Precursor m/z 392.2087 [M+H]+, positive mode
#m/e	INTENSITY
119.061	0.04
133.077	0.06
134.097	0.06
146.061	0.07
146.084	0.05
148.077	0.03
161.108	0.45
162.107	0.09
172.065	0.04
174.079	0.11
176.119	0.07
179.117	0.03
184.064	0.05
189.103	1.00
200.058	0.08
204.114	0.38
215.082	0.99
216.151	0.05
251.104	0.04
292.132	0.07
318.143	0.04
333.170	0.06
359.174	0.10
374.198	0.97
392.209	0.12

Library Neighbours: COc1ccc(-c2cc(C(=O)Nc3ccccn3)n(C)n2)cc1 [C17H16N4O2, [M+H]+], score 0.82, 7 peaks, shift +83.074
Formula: C22H25N5O2
Smiles: O=C(Nc1ccc(N2CCCCC2)cn1)c1cc(C)n(-c2ccc(OC)cc2)n1
Instrument: Bruker timsTOF Pro 2
Collision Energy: 40 eV
Ccs: 202.8
